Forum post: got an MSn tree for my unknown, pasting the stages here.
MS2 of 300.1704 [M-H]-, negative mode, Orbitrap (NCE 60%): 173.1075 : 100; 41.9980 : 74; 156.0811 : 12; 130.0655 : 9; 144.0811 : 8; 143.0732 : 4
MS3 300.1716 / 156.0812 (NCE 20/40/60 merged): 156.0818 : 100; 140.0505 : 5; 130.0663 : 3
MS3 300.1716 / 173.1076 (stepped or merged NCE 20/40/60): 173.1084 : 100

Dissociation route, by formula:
C17H22N3O2-, minus C6H12N2O2 gives C11H10N-
C17H22N3O2-, minus C6H9NO2 gives C11H13N2-
What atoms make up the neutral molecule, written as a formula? C17H23N3O2
Putative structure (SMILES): Cc1cccc2[nH]cc(CCNC(=O)NC3CCOCC3)c12
